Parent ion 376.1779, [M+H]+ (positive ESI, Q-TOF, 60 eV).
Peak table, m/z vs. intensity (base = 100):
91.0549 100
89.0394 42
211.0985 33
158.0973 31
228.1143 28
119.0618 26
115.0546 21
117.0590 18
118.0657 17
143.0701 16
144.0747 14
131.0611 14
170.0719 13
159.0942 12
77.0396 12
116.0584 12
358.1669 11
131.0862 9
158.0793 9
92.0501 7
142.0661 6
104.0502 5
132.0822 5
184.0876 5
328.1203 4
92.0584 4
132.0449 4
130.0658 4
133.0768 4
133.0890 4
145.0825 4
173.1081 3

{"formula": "C21H21N5O2", "smiles": "Cc1nc(C(=O)Nc2cccc3c2C(=O)NC3)nn1-c1ccccc1C(C)C", "name": "5-methyl-N-(3-oxo-2,3-dihydro-1H-isoindol-4-yl)-1-[2-(propan-2-yl)phenyl]-1H-1,2,4-triazole-3-carboxamide"}
